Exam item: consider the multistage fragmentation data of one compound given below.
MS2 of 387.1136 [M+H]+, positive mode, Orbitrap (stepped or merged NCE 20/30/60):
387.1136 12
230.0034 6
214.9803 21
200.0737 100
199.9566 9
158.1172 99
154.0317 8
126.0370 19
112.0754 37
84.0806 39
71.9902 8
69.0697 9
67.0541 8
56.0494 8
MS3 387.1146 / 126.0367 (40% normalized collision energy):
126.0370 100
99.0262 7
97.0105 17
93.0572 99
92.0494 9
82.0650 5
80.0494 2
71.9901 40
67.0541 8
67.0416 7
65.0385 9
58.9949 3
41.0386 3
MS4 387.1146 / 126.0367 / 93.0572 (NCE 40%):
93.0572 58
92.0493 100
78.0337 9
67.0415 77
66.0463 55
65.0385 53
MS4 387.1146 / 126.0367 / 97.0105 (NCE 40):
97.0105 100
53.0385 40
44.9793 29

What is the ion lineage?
C17H24ClN2O4S+, minus C11H16ClNO4 gives C6H8NS+, minus HS gives C6H7N+
C17H24ClN2O4S+, minus C11H16ClNO4 gives C6H8NS+, minus CH3N gives C5H5S+
{"formula": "C17H23ClN2O4S", "smiles": "CCOC(=O)C1CCN(C(=S)Nc2cc(OC)c(Cl)cc2OC)CC1", "name": "ethyl 1-[(4-chloro-2,5-dimethoxyphenyl)carbamothioyl]piperidine-4-carboxylate"}
